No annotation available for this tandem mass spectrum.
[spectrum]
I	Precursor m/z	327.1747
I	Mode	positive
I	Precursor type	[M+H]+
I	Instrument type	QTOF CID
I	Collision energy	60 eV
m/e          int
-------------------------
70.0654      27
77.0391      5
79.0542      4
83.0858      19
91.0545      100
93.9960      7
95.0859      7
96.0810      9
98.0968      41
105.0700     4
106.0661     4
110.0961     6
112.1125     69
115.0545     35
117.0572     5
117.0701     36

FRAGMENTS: 117.0701 C9H9+, 115.0545 C9H7+, 112.1125 C7H14N+, 98.0968 C6H12N+, 96.0810 C6H10N+, 91.0545 C7H7+, 83.0858 C6H11+, 70.0654 C4H8N+
DIAGNOSTIC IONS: 91.0545 = benzyl/tropylium; 77.0391 = phenyl
FORMULA: C16H26N2O3S
RDBE: 5
NAME: 1-{[(3,5-dimethylpiperidin-1-yl)sulfonyl]amino}-3-phenylpropan-2-ol
SMILES: c1ccccc1CC(O)CNS(=O)(=O)N1CC(C)CC(C)C1
